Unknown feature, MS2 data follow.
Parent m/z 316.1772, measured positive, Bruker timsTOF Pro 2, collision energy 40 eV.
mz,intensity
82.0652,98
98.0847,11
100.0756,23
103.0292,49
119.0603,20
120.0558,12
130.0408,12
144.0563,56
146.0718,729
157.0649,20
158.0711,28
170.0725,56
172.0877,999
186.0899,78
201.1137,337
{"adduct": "[M+H]+", "formula": "C16H21N5O2", "smiles": "N#Cc1ccnc(N2CCN(CC(=O)N3CCOCC3)CC2)c1"}
